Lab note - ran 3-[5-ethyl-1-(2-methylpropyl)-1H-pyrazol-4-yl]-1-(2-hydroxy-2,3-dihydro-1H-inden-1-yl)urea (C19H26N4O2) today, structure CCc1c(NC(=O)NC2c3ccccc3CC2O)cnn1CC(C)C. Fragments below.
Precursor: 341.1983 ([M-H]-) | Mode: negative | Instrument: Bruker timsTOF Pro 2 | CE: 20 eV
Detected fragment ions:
strong (>30%): 130.066 148.077 174.056 323.188
medium (5-30%): 341.197
weak (<5%): 146.062 156.044
Collision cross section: 189.4
